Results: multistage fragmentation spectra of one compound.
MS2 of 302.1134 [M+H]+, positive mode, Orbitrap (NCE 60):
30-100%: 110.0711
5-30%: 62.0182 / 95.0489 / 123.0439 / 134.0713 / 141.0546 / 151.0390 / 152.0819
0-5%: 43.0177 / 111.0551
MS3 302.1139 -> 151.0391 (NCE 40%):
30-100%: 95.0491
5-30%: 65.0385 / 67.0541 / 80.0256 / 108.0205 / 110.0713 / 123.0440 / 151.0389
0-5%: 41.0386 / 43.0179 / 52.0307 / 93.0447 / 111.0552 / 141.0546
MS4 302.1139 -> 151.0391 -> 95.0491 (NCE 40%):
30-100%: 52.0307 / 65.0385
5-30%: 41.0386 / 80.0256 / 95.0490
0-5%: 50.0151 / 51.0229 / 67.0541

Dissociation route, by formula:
C15H16N3O4+ -(C7H9N3O)-> C8H7O3+ -(C2O2)-> C6H7O+
formula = C15H15N3O4
smiles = c1ccc(NC(C)=O)c(Oc2ccc(OC)cc2C(N)=O)n1
name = 2-{[3-(acetylamino)-2-pyridinyl]oxy}-5-methoxybenzamide
